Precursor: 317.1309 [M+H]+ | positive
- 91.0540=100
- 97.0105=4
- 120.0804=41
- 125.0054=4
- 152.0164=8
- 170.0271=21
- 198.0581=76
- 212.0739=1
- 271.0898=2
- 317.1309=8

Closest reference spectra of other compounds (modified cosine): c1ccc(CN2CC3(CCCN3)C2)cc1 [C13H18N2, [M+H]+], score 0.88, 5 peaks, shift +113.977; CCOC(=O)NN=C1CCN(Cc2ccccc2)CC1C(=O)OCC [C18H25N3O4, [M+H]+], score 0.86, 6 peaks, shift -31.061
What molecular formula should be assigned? C17H20N2O2S
What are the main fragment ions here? 198.0581 C9H12NO2S+, 120.0804 C8H10N+, 91.0540 C7H7+
Product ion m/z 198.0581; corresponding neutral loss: C8H9N
Total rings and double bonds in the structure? 9
Chemotaxonomic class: Organoheterocyclic compounds / Thienopyridines
Compound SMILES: CCOC(=O)c1c(N)sc2c1CCN(Cc1ccccc1)C2
Proper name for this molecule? Tinoridine
MS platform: Orbitrap ID-X
Energy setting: NCE 15/20/60 merged
